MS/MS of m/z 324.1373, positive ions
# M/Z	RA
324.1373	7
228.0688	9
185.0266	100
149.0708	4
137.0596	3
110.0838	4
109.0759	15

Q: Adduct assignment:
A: [M+H]+
Q: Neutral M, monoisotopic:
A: 323.1304
Q: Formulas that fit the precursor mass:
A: C18H17F4N (+1.0 ppm), C15H21N3O3S (-1.0 ppm), C10H22ClN7OS (+1.6 ppm), C10H21F4N3O2S (+3.0 ppm); 20 CHNOPSFCl formulas within 5 ppm
Q: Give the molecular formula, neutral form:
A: C15H21N3O3S
Q: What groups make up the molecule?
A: sulfonamide, benzene ring, pyrazole
Q: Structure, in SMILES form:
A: CCOc1ccc(S(=O)(=O)N(C)Cc2cnn(C)c2C)cc1
Q: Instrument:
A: Orbitrap ID-X
Q: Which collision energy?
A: NCE 30
